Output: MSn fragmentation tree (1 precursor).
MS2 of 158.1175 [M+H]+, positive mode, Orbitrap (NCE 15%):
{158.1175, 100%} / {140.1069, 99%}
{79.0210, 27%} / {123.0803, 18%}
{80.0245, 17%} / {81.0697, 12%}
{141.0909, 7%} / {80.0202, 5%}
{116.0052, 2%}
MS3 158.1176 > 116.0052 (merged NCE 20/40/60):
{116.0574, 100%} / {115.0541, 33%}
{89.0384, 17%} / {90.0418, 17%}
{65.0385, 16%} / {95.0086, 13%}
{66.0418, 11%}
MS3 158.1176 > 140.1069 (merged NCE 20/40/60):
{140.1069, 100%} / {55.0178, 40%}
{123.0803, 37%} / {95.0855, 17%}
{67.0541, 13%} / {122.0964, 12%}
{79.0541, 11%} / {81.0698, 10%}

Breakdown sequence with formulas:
C8H16NO2+ -(H2O)-> C8H14NO+
Which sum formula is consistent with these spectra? C8H15NO2. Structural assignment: NCC1(CC(=O)O)CCCC1. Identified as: Gababutin.
